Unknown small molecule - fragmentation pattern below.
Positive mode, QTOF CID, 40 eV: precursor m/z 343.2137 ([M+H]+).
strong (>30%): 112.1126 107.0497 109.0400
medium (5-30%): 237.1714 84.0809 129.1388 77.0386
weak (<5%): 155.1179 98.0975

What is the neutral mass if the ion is [M+H]+? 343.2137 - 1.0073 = 342.2064 Da.
formula_candidates=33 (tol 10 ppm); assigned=C19H26N4O2; error=+2.5 ppm; rdbe=9
Annotated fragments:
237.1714 C12H21N4O+, loss of C7H6O
155.1179 C8H15N2O+, loss of C11H12N2O
129.1388 C7H17N2+, loss of C12H10N2O2
112.1126 C7H14N+, loss of C12H13N3O2
109.0400 C5H5N2O+, loss of C14H22N2O
107.0497 C7H7O+, loss of C12H20N4O; hydroxybenzyl
84.0809 C5H10N+, loss of C14H17N3O2
77.0386 C6H5+, loss of C13H22N4O2; phenyl
Here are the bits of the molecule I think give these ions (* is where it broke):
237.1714 *N(CC1CCCN1CC)C(=O)c1cn[nH]c1C
155.1179 *C(=O)N(*)CC1CCCN1CC
129.1388 *N(*)CC1CCCN1CC
112.1126 *CC1CCCN1CC
The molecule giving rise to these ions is c1(O)ccc(CN(CC2CCCN2CC)C(=O)c2cn[nH]c2C)cc1 (C19H26N4O2).
